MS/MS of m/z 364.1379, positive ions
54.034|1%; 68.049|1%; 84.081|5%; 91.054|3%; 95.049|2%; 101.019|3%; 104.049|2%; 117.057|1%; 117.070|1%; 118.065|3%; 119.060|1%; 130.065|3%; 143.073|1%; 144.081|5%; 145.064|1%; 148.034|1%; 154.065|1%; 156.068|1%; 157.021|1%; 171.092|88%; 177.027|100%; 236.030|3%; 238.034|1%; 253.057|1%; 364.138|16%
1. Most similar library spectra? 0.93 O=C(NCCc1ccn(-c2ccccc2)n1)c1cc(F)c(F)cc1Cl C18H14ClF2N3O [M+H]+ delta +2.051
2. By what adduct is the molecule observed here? [M+H]+
3. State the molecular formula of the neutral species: C17H16F3N5O
4. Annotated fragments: 177.027 C6H4F3N2O+, 171.092 C11H11N2+
5. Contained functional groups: amide; benzene ring; pyrazole; trifluoromethyl
6. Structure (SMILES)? Cn1cc(C(=O)NCCc2ccn(-c3ccccc3)n2)c(C(F)(F)F)n1
7. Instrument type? Orbitrap ID-X
8. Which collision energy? merged NCE 20/30/60
